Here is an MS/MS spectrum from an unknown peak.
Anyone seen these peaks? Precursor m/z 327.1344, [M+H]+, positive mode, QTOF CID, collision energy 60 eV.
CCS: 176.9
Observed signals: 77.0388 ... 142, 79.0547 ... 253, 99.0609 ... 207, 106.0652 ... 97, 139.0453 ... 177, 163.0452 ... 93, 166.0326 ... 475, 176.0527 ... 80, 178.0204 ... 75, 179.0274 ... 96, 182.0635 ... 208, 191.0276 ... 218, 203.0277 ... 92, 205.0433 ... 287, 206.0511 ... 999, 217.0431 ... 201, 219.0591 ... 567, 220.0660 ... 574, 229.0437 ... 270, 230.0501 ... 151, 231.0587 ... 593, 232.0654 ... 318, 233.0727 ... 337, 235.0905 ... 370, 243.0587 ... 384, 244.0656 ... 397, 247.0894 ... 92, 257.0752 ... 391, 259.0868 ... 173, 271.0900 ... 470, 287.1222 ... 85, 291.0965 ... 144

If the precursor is [M+H]+, then M = 327.1344 - 1.0073 = 326.1271 Da.
Searched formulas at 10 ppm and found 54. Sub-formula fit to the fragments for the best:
C11H18N8O2S -0.7 ppm, 72%
C9H20FN6O4P +1.1 ppm, 69%
C16H20F2N2OS +2.1 ppm, 76%
C11H20F6N2S +6.1 ppm, 67%
C9H17F3N8S +6.8 ppm, 65%
C11H18N8O2S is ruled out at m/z 99.0609, a fragment that C16H20F2N2OS explains as C6H8F+.
Fragment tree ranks C16H20F2N2OS first (+2.1 ppm, RDBE 7).
My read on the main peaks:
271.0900 C15H15N2OS+, loss of CH6F2
231.0587 C12H11N2OS+, loss of C4H10F2
220.0660 C11H12N2OS+, loss of C5H9F2
219.0591 C11H11N2OS+, loss of C5H10F2
206.0511 C10H10N2OS+, loss of C6H11F2
Fragment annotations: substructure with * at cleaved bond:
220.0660 *C(*)c1nc2sc(C(C)(C)C)cc2c(=O)[nH]1
219.0591 *C(*)c1nc2sc(C(C)(C)C)cc2c(=O)[nH]1
206.0511 *c1nc2sc(C(C)(C)C)cc2c(=O)[nH]1
Answer: 6-tert-butyl-2-(3,3-difluorocyclohexyl)-3H,4H-thieno[2,3-d]pyrimidin-4-one; C16H20F2N2OS; CC(C)(C)c1cc2c(=O)[nH]c(C3CCCC(F)(F)C3)nc2s1
